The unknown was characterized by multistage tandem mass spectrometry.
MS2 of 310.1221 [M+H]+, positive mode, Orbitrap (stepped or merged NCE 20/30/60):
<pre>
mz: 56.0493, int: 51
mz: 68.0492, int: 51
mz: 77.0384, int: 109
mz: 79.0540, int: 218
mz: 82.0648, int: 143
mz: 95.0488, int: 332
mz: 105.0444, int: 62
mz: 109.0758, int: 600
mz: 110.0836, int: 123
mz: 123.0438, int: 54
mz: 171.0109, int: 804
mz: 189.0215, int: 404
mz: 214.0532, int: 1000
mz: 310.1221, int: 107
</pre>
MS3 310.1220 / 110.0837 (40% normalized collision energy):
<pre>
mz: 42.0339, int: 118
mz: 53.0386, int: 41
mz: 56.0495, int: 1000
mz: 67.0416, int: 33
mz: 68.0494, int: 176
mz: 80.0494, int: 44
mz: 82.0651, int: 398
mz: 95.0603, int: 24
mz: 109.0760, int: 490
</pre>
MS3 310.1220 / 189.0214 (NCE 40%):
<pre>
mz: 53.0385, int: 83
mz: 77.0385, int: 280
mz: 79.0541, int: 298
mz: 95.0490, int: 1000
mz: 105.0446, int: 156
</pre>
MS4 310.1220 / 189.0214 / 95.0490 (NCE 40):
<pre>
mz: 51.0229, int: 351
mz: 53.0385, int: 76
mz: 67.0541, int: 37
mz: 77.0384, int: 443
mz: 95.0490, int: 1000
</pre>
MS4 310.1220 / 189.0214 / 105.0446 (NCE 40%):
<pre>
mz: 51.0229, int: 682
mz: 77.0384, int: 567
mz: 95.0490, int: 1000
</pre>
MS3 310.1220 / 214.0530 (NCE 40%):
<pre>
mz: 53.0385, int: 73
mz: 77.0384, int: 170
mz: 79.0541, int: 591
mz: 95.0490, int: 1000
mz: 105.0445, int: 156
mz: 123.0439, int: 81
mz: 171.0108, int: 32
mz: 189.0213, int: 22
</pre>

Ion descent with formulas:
C14H20N3O3S+, minus C8H10NO3S gives C6H10N2+
C14H20N3O3S+, minus C5H8N2 gives C9H12NO3S+
Question: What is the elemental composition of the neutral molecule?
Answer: C14H19N3O3S
Question: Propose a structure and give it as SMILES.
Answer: COc1ccccc1S(=O)(=O)N(C)Cc1cnn(C)c1C
